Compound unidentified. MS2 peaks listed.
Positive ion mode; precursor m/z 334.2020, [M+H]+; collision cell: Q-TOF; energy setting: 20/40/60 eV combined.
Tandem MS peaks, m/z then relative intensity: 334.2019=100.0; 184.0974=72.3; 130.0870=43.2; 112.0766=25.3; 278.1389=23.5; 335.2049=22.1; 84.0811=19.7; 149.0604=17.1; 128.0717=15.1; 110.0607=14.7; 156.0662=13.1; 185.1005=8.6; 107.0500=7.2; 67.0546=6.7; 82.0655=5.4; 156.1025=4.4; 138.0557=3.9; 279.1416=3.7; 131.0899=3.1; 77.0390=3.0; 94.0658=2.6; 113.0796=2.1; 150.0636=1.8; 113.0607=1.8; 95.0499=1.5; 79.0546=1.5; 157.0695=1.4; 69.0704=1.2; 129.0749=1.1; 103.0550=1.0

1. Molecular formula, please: C19H27NO4
2. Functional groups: carboxylic acid; amide; benzene ring; piperidine
3. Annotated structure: CC(C)(C)c1ccc(OCCC(=O)N2CCC(C(=O)O)CC2)cc1
